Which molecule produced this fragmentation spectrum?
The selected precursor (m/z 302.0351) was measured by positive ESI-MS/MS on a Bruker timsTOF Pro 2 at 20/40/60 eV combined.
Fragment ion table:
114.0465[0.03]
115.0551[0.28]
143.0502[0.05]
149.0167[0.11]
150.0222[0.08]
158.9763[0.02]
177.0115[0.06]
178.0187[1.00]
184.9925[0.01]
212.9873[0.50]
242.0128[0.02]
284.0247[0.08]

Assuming [M+H]+, what neutral mass results? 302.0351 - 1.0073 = 301.0278 Da.
Elemental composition C13H13Cl2NO3 (+1.9 ppm, RDBE 7), picked from 58 formulas within 10 ppm.
Interpreting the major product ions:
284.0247 C13H12Cl2NO2+, loss of water (H2O)
212.9873 C10H7Cl2O+, loss of C3H7NO2
150.0222 C9H7Cl+, loss of C4H7ClNO3
149.0167 C9H6Cl+, loss of C4H8ClNO3
115.0551 C9H7+, loss of C4H7Cl2NO3
Annotated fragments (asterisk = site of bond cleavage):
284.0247 *C(=O)CCNC(=O)C1CC1c1ccc(Cl)cc1Cl
212.9873 *C(=O)C1CC1c1ccc(Cl)cc1Cl
All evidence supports C13H13Cl2NO3 with the connectivity c1cc(C2CC2C(=O)NCCC(=O)O)c(Cl)cc1Cl.
